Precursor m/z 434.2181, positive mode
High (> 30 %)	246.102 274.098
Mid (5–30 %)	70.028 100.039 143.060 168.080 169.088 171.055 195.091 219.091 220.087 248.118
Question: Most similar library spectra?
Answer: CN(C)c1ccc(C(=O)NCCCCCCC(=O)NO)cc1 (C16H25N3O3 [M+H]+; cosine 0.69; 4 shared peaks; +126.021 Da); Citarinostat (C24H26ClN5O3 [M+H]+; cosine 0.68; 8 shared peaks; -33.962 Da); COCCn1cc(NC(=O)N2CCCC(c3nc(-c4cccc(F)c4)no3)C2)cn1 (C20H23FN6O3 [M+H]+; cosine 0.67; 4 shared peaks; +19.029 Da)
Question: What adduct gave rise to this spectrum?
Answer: [M+H]+
Question: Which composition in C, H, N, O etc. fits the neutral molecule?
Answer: C24H27N5O3
Question: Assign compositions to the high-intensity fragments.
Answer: 274.098 C17H12N3O+, 246.102 C16H12N3+, 168.080 C12H10N+
Question: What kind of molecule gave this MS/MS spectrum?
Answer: Pyrimidines and pyrimidine derivatives
Question: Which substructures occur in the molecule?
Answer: amide, aniline nitrogen, benzene ring, pyrimidine
Question: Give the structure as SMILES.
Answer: O=C(CCCCCCNC(=O)c1cnc(N(c2ccccc2)c2ccccc2)nc1)NO
Question: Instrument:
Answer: Orbitrap ID-X
Question: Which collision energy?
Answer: NCE 60
